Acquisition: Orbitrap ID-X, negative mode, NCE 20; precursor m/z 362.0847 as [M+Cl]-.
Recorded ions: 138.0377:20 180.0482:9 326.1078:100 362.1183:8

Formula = C16H17N5OS
Fragments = 326.1078 C16H16N5OS-; 180.0482 C9H10NOS-; 138.0377 C7H8NS-
Smiles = CSc1ccc(NC(=O)CCNc2cnc3cnccn23)cc1
Name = 3-({IMIDAZO[1,2-A]PYRAZIN-3-YL}AMINO)-N-[4-(METHYLSULFANYL)PHENYL]PROPANAMIDE
